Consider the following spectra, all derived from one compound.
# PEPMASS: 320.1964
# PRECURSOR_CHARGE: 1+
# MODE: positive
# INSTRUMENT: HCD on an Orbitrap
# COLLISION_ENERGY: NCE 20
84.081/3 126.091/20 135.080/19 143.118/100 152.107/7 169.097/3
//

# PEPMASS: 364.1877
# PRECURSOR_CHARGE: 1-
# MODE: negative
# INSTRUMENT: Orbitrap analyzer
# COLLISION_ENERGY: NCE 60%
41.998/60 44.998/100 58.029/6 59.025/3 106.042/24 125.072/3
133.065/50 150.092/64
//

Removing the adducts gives 319.1891 from 320.1964 as [M+H]+, 319.1895 from 364.1877 as [M+HCOO]-.
Question: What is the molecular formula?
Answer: C17H25N3O3
Question: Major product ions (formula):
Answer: from the [M+H]+ precursor, 152.107 C9H14NO+, 143.118 C7H15N2O+, 135.080 C9H11O+, 126.091 C7H12NO+, 84.081 C5H10N+
Question: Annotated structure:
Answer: CC(=O)N1CCC(NC(=O)NC(C)Cc2ccc(O)cc2)CC1
